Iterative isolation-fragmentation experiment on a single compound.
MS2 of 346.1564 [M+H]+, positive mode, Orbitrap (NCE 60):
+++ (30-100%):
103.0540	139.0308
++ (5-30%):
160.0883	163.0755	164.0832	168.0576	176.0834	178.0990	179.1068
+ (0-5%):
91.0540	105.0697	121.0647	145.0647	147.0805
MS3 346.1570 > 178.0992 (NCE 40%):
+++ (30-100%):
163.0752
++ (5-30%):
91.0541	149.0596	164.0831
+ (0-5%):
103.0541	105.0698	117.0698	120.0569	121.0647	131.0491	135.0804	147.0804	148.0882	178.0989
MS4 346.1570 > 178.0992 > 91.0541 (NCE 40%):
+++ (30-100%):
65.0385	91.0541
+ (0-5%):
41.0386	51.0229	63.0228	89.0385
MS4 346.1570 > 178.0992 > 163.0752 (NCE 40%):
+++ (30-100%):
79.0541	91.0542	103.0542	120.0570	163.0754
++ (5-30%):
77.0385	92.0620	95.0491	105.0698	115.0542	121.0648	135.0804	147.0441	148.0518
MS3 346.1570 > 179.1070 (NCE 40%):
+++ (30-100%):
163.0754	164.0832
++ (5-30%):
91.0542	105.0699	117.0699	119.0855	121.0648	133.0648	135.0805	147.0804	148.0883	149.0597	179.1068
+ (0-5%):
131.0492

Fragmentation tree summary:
C20H25ClNO2+ -(C9H10ClN)-> C11H15O2+
1. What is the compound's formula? C20H24ClNO2
2. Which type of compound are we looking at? Tetrahydroisoquinolines
3. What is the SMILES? COc1cc2c(cc1OC)C(C)N(CCc1ccc(Cl)cc1)CC2
